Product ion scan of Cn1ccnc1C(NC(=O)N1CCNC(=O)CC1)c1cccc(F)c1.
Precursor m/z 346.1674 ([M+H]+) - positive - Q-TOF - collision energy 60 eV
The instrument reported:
99.0556 6
101.0386 10
121.0451 22
128.0495 15
134.0411 4
148.0563 57
162.0717 12
173.0511 10
174.0589 11
187.0671 4
188.0749 39
189.0827 100
CCS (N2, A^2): 177.9
